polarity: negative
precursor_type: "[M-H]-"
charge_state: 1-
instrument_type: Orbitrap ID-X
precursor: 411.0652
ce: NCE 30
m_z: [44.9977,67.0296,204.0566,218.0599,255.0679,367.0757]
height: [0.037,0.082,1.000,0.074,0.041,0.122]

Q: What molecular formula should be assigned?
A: C20H14ClFN4O3
Q: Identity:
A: 7-(4-CHLOROPHENYL)-3-[(4-FLUOROPHENYL)CARBAMOYL]-4H,7H-PYRAZOLO[1,5-A]PYRIMIDINE-5-CARBOXYLIC ACID
Q: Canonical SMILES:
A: O=C(O)C1=CC(c2ccc(Cl)cc2)n2ncc(C(=O)Nc3ccc(F)cc3)c2N1
